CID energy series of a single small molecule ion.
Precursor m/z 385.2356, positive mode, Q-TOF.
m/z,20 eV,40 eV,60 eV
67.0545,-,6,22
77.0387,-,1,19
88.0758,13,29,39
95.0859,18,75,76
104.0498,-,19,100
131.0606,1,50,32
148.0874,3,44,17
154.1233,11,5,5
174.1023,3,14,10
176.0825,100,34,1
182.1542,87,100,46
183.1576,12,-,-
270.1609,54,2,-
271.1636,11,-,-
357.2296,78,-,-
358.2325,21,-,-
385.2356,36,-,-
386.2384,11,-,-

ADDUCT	[M+H]+
FRAGMENTS	182.1542 C11H20NO+, 154.1233 C9H16NO+, 95.0859 C7H11+, 88.0758 C4H10NO+, 77.0387 C6H5+, 67.0545 C5H7+
FORMULA	C20H28N6O2
SMILES	CC(NC(=O)Cn1nnc(-c2ccccc2)n1)C1(N2CCOCC2)CCCC1
